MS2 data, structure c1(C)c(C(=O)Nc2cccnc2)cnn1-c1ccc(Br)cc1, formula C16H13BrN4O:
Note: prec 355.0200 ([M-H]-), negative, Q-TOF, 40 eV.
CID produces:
<5% | 93.0466
5-30% | 193.9620
>30% | 78.9196, 169.9607, 234.9869
Ion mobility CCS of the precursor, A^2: 179.7
